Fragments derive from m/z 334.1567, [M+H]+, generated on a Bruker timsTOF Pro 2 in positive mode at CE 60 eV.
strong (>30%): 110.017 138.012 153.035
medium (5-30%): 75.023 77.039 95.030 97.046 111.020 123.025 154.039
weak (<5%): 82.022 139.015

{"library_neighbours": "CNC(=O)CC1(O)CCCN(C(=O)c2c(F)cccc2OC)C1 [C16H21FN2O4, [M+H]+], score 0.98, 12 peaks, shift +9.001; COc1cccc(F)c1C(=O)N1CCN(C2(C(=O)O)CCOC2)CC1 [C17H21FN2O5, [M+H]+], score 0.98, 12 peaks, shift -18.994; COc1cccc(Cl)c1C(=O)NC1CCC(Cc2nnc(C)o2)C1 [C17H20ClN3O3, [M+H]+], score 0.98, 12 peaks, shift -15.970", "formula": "C17H20FN3O3", "precursor_ion": "C17H21FN3O3+", "diagnostic_ions": "77.039 = phenyl", "groups": "amide, methoxy, benzene ring, aryl fluoride", "smiles": "COc1cccc(F)c1C(=O)NC1CCC(Cc2nnc(C)o2)C1"}
